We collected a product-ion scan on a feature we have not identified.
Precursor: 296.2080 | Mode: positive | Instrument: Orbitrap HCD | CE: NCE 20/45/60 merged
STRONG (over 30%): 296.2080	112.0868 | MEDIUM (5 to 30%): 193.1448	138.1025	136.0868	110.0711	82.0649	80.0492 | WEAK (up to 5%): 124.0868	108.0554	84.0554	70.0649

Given [M+H]+, one obtains M = 296.2080 - 1.0073 = 295.2007 Da.
Q: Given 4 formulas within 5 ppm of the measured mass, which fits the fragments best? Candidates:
C14H25N5O2 -0.3 ppm, 100%
C9H26ClN9 +2.6 ppm, 3%
C13H29NO6 +4.2 ppm, 0%
C11H26FN5O3 -4.2 ppm, 3%
Assigning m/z 193.1448 as C10H17N4+ works for C14H25N5O2; the same peak has no subformula in C9H26ClN9.
The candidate C14H25N5O2 wins on explained fragment intensity; error -0.3 ppm, RDBE 5.
Main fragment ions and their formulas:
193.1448 C10H17N4+, loss of C4H9NO2
138.1025 C7H12N3+, loss of C7H14N2O2
136.0868 C7H10N3+, loss of C7H16N2O2
112.0868 C5H10N3+, loss of C9H16N2O2
110.0711 C5H8N3+, loss of C9H18N2O2
82.0649 C5H8N+, loss of C9H18N4O2
80.0492 C5H6N+, loss of C9H20N4O2
Which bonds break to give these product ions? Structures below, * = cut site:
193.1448 *CN1CCN(c2nccn2CC)CC1
112.0868 *N(*)c1nccn1CC
110.0711 *N(*)c1nccn1CC
This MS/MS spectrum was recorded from CCn1ccnc1N1CCN(CC(=O)NCCOC)CC1, which has the formula C14H25N5O2.
